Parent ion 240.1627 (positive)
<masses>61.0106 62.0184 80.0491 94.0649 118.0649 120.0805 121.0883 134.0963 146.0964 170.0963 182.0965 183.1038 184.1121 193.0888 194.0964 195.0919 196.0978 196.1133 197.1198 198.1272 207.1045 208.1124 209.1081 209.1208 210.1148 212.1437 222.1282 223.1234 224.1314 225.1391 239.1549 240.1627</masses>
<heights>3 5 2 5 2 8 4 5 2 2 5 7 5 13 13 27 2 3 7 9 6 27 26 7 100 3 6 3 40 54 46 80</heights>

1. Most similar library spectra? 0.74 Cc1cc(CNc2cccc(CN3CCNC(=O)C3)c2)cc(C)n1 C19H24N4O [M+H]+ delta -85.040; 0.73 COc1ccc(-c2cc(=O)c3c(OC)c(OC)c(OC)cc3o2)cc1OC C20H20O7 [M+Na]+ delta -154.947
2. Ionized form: [M]+
3. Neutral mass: 240.1626
4. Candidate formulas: C13H21FN2O (-2.3 ppm), C16H20N2 (+2.5 ppm), C6H18F2N8 (+4.2 ppm)
5. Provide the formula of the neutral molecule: C16H20N2
6. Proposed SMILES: Cc1cc(-c2cc(C)c(N)c(C)c2)cc(C)c1N
7. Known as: 3,3',5,5'-Tetramethylbenzidine
8. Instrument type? Orbitrap ID-X
9. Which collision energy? NCE 60%
